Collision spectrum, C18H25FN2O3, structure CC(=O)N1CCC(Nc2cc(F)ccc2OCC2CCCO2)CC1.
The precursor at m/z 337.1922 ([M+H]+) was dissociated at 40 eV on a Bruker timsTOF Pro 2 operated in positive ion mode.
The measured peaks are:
72.0445 / 6, 84.0807 / 100,
126.0915 / 32, 140.0507 / 10,
224.1085 / 3
CCS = 174.0
